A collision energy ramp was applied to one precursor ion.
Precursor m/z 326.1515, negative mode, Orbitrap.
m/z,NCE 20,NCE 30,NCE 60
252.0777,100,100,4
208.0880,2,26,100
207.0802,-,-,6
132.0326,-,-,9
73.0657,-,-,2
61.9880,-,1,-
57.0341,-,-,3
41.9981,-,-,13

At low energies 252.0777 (C14H10N3O2-) dominates the spectrum; 208.0880 (C13H10N3-) does so at high energies.
1. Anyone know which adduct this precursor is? [M-H]-
2. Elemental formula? C18H21N3O3
3. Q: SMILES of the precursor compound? O=C(Nc1ccccc1NC(=O)OC(C)(C)C)c1ccc(N)cc1
